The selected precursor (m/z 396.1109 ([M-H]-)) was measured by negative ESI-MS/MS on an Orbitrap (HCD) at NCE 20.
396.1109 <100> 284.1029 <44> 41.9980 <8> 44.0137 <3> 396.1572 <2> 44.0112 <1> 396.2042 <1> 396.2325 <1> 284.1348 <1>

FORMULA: C21H20ClN3O3
FRAGMENTS: 284.1029 C15H14N3O3-, 41.9980 CNO-
DIAGNOSTIC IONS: 41.9980 = cyanate
SMILES: COc1ccc(CCN2CC3=C(C2=O)C(c2ccccc2Cl)NC(=O)N3)cc1
